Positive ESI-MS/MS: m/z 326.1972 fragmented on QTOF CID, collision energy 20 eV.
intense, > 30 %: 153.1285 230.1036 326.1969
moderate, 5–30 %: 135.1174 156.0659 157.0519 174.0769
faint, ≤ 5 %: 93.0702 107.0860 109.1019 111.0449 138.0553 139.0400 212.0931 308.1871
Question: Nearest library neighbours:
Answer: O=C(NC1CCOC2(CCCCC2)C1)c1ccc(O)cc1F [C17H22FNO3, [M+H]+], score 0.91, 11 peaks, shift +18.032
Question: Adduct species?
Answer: [M+H]+
Question: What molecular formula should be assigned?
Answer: C17H27NO5
Question: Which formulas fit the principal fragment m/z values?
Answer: 230.1036 C10H16NO5+, 174.0769 C7H12NO4+, 153.1285 C10H17O+
Question: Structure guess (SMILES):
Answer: O=C(NC1CCOC2(CCCCC2)C1)C1=CC(O)C(O)C(O)C1
Question: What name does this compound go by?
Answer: (3R,4S,5R)-3,4,5-trihydroxy-N-{1-oxaspiro[5.5]undecan-4-yl}cyclohex-1-ene-1-carboxamide
